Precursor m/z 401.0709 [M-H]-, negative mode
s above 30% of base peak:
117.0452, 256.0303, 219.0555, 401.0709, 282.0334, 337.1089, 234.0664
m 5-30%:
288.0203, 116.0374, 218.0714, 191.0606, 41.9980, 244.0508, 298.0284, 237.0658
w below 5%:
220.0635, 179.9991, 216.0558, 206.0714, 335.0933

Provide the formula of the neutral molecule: C21H14N4O3S. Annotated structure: c1(-c2noc(-c3cccc(S(=O)(=O)Nc4ccc(C#N)cc4)c3)n2)ccccc1. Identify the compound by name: N-(4-CYANOPHENYL)-3-(3-PHENYL-1,2,4-OXADIAZOL-5-YL)BENZENE-1-SULFONAMIDE. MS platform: Orbitrap ID-X. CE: NCE 45%.
